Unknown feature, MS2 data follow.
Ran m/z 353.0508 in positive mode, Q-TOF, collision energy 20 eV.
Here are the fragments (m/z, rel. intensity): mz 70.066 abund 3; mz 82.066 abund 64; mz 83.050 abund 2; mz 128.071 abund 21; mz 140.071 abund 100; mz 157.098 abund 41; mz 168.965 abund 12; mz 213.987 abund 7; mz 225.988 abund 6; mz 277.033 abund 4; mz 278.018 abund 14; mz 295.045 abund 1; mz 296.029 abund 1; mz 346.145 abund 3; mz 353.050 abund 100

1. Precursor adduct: [M+H]+
2. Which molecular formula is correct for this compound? C15H17BrN2O3
3. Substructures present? amide, lactam, benzene ring, piperidine, aryl bromide
4. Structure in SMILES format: O=C1COC2(CCN(C(=O)Cc3ccccc3Br)CC2)N1
